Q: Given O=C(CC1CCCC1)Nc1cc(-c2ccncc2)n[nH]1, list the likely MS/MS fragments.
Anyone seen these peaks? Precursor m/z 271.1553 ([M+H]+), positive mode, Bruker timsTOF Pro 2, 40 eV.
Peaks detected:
strong (>30%):
161.0812 / 253.1448
medium (5-30%):
79.0416 / 106.0653 / 133.0764 / 271.1547
Collision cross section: 174.2
